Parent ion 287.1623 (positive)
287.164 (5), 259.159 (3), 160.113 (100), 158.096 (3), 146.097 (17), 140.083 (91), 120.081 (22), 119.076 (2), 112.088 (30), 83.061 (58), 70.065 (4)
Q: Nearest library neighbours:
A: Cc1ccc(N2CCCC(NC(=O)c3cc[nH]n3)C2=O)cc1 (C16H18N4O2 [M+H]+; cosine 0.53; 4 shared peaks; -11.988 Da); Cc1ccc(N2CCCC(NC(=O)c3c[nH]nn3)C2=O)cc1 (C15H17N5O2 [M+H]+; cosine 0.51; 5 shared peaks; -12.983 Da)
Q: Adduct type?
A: [M+H]+
Q: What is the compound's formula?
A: C14H18N6O
Q: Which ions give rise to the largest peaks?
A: 160.113 C11H14N+, 120.081 C8H10N+, 83.061 C4H7N2+
Q: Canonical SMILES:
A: CC(CNC(=O)Cn1cnnn1)N1CCc2ccccc21
Q: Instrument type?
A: Bruker timsTOF Pro 2
Q: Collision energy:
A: 20 eV
Q: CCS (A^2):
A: 165.2
